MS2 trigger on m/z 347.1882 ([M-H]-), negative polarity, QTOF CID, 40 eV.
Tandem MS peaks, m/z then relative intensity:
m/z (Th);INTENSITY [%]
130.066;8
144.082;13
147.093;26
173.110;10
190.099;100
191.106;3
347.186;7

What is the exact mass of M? 348.1950. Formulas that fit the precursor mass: C21H24N4O (+1.3 ppm), C11H22F2N10O (+2.5 ppm), C13H28N6O3S (+3.2 ppm), C15H29ClN4O3 (+7.6 ppm), C10H24N10O4 (-7.8 ppm); 35 CHNOPSFCl formulas within 10 ppm. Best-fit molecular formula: C21H24N4O. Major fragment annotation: 190.099 C10H12N3O-; 147.093 C9H11N2-; 144.082 C10H10N-; 130.066 C9H8N-. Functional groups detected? amide, benzene ring, pyridine, indole. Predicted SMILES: Cc1cccc2c(CCNC(=O)c3ccc(NCC4CC4)nc3)c[nH]c12.
